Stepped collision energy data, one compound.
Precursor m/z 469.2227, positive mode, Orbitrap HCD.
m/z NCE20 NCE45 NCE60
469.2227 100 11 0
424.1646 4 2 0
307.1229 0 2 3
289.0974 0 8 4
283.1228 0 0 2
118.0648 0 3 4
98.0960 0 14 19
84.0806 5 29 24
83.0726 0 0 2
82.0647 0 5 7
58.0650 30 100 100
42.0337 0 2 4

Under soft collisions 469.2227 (C28H29N4O3+) leads; under hard collisions 58.0650 (C3H8N+) leads.
1. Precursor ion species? [M+H]+
2. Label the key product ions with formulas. 58.0650 C3H8N+
3. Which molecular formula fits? C28H28N4O3
4. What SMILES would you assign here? CN(C)CC1CCn2cc(c3ccccc32)C2=C(C(=O)NC2=O)c2cn(c3ccccc23)CCO1
5. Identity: Ruboxistaurin
